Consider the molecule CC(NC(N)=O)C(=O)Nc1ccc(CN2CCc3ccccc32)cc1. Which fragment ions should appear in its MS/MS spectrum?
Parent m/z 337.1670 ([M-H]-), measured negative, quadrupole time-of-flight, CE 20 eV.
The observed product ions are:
113.036[0.05] = C4H5N2O2-;118.066[0.02] = C8H8N-;176.095[0.13] = C10H12N2O-;294.163[1.00] = C18H20N3O-
